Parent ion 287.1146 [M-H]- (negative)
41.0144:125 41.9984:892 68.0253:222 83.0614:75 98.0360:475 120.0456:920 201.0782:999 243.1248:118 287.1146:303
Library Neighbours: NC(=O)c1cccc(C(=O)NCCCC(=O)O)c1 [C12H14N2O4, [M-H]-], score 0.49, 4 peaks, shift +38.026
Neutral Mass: 288.1222
Formula: C14H16N4O3
Diagnostic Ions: 41.9984 = cyanate
Smiles: CC(C)n1ncnc1CNC(=O)c1cccc(C(=O)O)c1
Instrument: Orbitrap ID-X, MSn scans merged into one pseudo-MS2
Collision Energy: NCE 20/30/40/60 merged
